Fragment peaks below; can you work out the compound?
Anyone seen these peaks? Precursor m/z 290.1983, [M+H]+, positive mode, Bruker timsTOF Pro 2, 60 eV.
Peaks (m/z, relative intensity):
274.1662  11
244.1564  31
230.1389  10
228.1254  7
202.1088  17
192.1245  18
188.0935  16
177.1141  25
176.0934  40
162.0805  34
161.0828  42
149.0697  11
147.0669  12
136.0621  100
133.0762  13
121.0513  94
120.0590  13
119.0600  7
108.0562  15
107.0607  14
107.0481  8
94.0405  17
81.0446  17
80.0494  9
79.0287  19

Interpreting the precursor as [M+H]+ gives M = 290.1983 - 1.0073, i.e. 289.1910 Da.
8 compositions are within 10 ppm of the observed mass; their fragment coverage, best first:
C15H23N5O +2.6 ppm, 97%
C13H28N3O2P -3.1 ppm, 79%
C14H27NO5 +7.3 ppm, 55%
C14H28ClN3O -3.7 ppm, 43%
Fragment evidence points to C15H23N5O; deviation +2.6 ppm, 7 rings plus double bonds.
Taking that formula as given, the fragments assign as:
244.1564 C13H18N5+, loss of C2H6O
192.1245 C9H14N5+, loss of C6H10O
177.1141 C9H13N4+, loss of C6H11NO
176.0934 C8H10N5+, loss of C7H14O
161.0828 C8H9N4+, loss of C7H15NO
136.0621 C5H6N5+, loss of C10H18O
121.0513 C5H5N4+, loss of C10H19NO
Which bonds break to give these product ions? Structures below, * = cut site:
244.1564 *C(Nc1ccc2nnc(C(C)(C)C)n2n1)C(*)(C)C
192.1245 *Nc1ccc2nnc(C(C)(C)C)n2n1
177.1141 *c1ccc2nnc(C(C)(C)C)n2n1
136.0621 *Nc1ccc2nnc(*)n2n1
So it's CC(C)(C)c1nnc2ccc(NC3CCOC3(C)C)nn12, which fits C15H23N5O.
